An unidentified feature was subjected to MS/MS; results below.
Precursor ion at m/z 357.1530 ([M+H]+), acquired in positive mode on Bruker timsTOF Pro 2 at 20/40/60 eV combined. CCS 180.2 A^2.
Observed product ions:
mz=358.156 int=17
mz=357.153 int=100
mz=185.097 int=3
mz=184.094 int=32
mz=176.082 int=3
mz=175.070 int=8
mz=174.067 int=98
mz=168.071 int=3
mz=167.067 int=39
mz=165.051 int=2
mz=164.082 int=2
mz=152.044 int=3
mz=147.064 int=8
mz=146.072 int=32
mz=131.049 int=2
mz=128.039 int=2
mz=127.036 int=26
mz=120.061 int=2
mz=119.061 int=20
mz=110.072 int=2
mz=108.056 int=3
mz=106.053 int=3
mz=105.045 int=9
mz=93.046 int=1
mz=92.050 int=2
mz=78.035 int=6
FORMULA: C19H18F2N4O
SMILES: c1cc(CC2CN(C(=O)c3cnc4cc(C)nn4c3C)C2)cc(F)c1F
